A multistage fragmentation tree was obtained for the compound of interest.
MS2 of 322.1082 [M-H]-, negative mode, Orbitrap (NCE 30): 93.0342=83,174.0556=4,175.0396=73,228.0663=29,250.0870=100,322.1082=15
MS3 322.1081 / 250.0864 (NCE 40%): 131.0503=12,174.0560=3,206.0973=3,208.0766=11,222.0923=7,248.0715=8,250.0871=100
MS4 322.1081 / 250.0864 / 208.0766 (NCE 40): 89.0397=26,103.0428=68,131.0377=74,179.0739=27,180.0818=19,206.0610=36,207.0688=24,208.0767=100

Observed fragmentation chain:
C19H16NO4-, minus C3H4O2 gives C16H12NO2-, minus C2H2O gives C14H10NO-
formula: C19H17NO4
smiles: Cc1cc(=O)oc2cc(NC(=O)C(C)Oc3ccccc3)ccc12
